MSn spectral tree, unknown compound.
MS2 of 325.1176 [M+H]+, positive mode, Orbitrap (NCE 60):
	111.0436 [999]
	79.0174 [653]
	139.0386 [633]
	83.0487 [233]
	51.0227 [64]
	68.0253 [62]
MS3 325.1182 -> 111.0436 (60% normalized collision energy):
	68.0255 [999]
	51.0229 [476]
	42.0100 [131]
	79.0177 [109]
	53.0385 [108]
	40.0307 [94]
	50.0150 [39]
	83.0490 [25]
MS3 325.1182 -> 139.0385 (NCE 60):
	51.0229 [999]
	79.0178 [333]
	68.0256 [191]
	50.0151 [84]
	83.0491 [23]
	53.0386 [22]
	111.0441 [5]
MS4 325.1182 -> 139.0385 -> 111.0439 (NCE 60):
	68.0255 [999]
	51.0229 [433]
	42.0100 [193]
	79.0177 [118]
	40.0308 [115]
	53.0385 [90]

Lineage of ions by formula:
C18H17N2O4+ -(C12H10N2O2)-> C6H7O2+
C18H17N2O4+ -(C11H10N2O)-> C7H7O3+ -(CO)-> C6H7O2+
1. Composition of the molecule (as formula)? C18H16N2O4
2. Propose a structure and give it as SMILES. COC(=O)c1ccc(Cn2cnc(-c3ccc(C)cc3)cc2=O)o1
